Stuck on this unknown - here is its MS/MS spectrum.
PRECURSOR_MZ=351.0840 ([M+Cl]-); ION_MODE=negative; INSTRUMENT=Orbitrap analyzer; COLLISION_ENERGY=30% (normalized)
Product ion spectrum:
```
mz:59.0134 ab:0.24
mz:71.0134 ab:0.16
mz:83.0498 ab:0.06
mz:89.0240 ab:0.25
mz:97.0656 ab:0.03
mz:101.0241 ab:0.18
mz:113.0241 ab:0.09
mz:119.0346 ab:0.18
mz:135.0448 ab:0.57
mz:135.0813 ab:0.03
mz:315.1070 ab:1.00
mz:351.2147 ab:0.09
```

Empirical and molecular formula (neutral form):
C14H20O8
Classify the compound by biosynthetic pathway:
Shikimates and Phenylpropanoids / Phenylethanoids (C6-C2) / Phenylethanoids
Please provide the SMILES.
OCC1OC(OCCc2ccc(O)c(O)c2)C(O)C(O)C1O
What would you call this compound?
dopaol beta-D-glucoside
